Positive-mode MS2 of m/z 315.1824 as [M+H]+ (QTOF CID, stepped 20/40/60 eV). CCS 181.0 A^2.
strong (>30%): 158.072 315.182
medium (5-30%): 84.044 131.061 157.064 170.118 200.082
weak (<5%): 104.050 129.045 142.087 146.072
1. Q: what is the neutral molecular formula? C17H22N4O2
2. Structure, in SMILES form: n1cnc2ccccc2c1NCCC(=O)N1CC(C)OC(C)C1
